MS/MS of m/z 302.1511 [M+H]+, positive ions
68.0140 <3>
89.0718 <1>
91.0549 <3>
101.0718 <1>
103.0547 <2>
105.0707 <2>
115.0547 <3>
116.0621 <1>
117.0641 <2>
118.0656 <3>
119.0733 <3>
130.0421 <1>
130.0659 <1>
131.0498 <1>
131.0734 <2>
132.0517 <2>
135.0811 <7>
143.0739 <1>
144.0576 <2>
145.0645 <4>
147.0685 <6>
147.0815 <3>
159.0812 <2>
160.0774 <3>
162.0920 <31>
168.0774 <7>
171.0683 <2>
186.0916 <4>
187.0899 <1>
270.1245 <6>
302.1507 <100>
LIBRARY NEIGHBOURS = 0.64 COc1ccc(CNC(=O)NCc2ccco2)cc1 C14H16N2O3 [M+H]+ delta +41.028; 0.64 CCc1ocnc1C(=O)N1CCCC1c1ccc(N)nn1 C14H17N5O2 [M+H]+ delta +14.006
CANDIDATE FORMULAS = C15H24ClNO3 (-2.2 ppm), C16H19N3O3 (+3.9 ppm), C11H25F2N3S2 (-6.6 ppm), C12H23F3NO2P (+6.6 ppm), C21H19NO (-9.4 ppm); 30 CHNOPSFCl formulas within 10 ppm
FORMULA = C16H19N3O3
FRAGMENTS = 168.0774 C7H10N3O2+, 162.0920 C10H12NO+, 135.0811 C9H11O+
RDBE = 9
GROUPS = methoxy, benzene ring, pyrimidine
SMILES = COCc1nc(O)cc(N2CCc3ccc(OC)cc3C2)n1
INSTRUMENT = Bruker timsTOF Pro 2
COLLISION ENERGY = 20/40/60 eV combined
